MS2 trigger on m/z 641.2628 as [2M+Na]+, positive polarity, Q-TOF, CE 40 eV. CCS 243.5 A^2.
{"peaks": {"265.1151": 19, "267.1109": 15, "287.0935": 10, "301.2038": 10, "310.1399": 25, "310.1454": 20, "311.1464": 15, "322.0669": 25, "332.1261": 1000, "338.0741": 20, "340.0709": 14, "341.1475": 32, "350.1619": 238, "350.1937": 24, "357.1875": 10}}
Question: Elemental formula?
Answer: C19H19NO3
Question: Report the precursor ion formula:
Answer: C38H38N2NaO6+
